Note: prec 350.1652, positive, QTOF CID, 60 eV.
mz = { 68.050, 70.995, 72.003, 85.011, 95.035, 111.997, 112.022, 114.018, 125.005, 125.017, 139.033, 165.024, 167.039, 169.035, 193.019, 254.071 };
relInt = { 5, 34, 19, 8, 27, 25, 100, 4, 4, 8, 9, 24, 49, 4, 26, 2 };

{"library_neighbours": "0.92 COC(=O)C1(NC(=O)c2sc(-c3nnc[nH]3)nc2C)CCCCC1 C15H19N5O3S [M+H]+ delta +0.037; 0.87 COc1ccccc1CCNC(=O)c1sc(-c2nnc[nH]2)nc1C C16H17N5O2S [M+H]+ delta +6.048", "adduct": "[M+H]+", "candidate_formulas": "C16H23N5O2S (+1.9 ppm), C13H21F2N5O4 (+5.0 ppm), C13H25Cl2N7 (+8.8 ppm); 53 CHNOPSFCl formulas within 10 ppm", "formula": "C16H23N5O2S", "fragments": "193.019 C7H5N4OS+; 167.039 C6H7N4S+; 165.024 C6H5N4S+; 139.033 C6H7N2S+; 125.017 C5H5N2S+; 68.050 C4H6N+", "smiles": "n1c(-c2nnc[nH]2)sc(C(=O)NCCOC2CCCCC2C)c1C", "name": "4-methyl-N-{2-[(2-methylcyclohexyl)oxy]ethyl}-2-(4H-1,2,4-triazol-3-yl)-1,3-thiazole-5-carboxamide"}
